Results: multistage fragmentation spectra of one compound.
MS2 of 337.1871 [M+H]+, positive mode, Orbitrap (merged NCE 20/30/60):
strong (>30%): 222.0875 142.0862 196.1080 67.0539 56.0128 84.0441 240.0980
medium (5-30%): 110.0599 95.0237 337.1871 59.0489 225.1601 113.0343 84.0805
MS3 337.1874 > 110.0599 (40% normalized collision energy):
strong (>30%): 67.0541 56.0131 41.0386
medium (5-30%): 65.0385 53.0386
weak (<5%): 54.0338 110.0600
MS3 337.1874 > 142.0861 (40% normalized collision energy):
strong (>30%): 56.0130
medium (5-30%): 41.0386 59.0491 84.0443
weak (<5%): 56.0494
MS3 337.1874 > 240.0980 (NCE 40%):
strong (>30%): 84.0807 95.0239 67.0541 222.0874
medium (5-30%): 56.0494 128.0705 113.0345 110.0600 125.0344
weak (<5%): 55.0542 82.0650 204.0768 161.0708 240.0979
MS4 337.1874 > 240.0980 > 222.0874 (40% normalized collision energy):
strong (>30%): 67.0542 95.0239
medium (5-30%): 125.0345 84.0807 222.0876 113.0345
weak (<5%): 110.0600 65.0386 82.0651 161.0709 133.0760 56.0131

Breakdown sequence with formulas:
C16H25N4O4+ -(C10H17N3O3)-> C6H8NO+
C16H25N4O4+ -(C9H13N3O2)-> C7H12NO2+
{"formula": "C16H24N4O4", "smiles": "CC1CN(C(=O)N2CCC(n3ccc(C(=O)O)n3)CC2)CC(C)O1"}
